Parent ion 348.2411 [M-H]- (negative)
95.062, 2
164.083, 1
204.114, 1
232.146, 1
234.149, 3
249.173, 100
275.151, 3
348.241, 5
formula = C18H31N5O2
fragments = 249.173 C13H21N4O-
smiles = [nH]1cc(C(=O)N2CCCC(C(C)NC(=O)NC(C)(C)C)C2)nc1CC
instrument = Bruker timsTOF Pro 2
collision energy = stepped 20/40/60 eV
ccs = 183.5
